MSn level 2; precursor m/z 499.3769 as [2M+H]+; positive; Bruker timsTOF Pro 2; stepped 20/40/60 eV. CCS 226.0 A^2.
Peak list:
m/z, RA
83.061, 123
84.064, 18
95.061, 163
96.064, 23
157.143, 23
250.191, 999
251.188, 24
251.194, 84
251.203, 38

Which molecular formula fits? C14H23N3O. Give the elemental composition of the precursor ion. C28H47N6O2+. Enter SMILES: CCCC1CCCC1C(=O)NCc1c[nH]nc1C.
